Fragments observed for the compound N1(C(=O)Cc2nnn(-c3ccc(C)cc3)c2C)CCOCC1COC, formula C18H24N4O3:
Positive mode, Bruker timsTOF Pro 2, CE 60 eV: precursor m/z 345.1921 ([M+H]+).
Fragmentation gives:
s (30-100%): 115.0549,143.0737,157.0893,158.0971. m (5-30%): 91.0545 [C7H7+],98.0604 [C5H8NO+],100.0761 [C5H10NO+],128.0695 [C6H10NO2+],130.0658,132.0812,142.0658,156.0819.
